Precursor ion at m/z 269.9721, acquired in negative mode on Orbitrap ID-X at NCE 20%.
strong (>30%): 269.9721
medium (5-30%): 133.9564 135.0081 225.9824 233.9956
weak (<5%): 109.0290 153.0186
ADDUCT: [M-H]-
FORMULA: C11H7Cl2NO3
FRAGMENTS: 233.9956 C11H5ClNO3-, 225.9824 C10H6Cl2NO-, 135.0081 C7H3O3-, 133.9564 C4H2Cl2N-, 109.0290 C6H5O2-
CLASS: Organooxygen compounds
NP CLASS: Alkaloids / Proline alkaloids
SMILES: O=C(c1cc(Cl)c(Cl)[nH]1)c1c(O)cccc1O
NAME: Pyoluteorin
REPORTED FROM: Pseudomonas fluorescens, Pseudomonas aeruginosa
